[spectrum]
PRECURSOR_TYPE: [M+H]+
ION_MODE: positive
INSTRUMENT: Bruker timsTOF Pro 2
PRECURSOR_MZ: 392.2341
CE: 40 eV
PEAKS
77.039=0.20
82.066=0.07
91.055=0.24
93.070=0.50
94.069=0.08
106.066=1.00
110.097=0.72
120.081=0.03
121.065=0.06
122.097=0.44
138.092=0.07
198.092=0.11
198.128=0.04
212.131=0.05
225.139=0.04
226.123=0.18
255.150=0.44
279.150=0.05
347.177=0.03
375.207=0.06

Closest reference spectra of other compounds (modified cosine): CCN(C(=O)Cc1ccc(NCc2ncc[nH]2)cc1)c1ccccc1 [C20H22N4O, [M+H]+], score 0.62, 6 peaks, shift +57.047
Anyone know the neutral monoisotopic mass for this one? 391.2260
Possible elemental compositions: C19H32F3N3S (-0.2 ppm), C24H29N3O2 (+2.2 ppm), C14H30FN9OS (-2.5 ppm), C19H35FNO4P (-5.0 ppm), C18H34FN3O3S (-9.4 ppm); 44 CHNOPSFCl formulas within 10 ppm
Give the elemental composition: C24H29N3O2
Which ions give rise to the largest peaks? 255.150 C16H19N2O+; 122.097 C8H12N+; 110.097 C7H12N+; 106.066 C7H8N+; 93.070 C7H9+
Proposed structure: CCN(C(=O)Cc1ccc(NC(=O)C2(N)CC3(CCC3)C2)cc1)c1ccccc1
